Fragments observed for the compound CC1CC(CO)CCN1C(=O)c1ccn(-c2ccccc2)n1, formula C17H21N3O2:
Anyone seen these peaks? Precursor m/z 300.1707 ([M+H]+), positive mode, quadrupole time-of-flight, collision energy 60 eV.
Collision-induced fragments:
77.040 = 7 C6H5+; 89.040 = 28; 115.043 = 6; 116.050 = 100; 142.053 = 63 C9H6N2+; 171.056 = 86 C10H7N2O+
